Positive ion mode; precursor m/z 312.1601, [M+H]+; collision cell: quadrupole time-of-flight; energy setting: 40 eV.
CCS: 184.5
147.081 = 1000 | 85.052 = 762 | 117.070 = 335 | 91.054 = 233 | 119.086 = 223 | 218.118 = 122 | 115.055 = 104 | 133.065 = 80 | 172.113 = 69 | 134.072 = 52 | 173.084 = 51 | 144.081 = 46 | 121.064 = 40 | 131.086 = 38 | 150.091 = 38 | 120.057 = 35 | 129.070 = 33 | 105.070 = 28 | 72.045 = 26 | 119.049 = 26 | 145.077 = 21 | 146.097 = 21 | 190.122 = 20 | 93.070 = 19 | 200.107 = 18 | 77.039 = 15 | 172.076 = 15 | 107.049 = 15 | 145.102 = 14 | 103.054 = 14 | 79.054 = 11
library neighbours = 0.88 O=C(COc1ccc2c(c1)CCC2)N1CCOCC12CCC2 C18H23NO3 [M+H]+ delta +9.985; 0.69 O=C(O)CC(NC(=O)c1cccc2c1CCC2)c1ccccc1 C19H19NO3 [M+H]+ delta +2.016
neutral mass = 311.1521
formula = C19H21NO3
fragments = 218.118 C13H16NO2+, 147.081 C10H11O+, 133.065 C9H9O+, 119.086 C9H11+, 117.070 C9H9+, 115.055 C9H7+, 91.054 C7H7+, 85.052 C4H7NO+
diagnostic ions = 91.054 = benzyl/tropylium
rdbe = 10
smiles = C(COc1ccccc1)NC(=O)COc1ccc2c(c1)CCC2
